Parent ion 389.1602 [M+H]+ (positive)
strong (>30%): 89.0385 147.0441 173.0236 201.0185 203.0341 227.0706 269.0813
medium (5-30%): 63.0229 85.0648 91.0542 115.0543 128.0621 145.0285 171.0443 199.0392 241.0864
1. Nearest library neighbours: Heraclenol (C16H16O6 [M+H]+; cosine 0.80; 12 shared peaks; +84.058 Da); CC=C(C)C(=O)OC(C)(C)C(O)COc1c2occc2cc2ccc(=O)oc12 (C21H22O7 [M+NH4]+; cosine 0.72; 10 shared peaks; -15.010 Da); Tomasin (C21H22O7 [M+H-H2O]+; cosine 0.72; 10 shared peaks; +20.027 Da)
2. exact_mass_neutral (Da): 388.1522
3. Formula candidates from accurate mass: C19H24ClF3N2O (0.0 ppm), C21H24O7 (+1.9 ppm), C16H34Cl2N2S2 (-2.9 ppm); 59 CHNOPSFCl formulas within 5 ppm
4. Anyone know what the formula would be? C21H24O7
5. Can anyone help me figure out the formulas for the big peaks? 269.0813 C16H13O4+, 227.0706 C14H11O3+, 203.0341 C11H7O4+, 201.0185 C11H5O4+, 173.0236 C10H5O3+
6. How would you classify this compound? Furanocoumarins
7. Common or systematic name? Heraclenol 2'-O-isovalerate
8. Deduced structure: CC(C)CC(=O)OC(COc1c2occc2cc2ccc(=O)oc12)C(C)(C)O
9. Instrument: Orbitrap ID-X, MSn scans merged into one pseudo-MS2
10. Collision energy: merged NCE 20/30/40/60
